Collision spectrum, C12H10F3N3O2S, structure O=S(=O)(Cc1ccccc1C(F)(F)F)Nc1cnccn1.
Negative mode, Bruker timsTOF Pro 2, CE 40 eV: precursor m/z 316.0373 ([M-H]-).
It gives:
92.026: 38%; 93.034: 100%; 94.041: 20%; 145.027: 21%; 156.995: 6%.
Ion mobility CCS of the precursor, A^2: 161.2
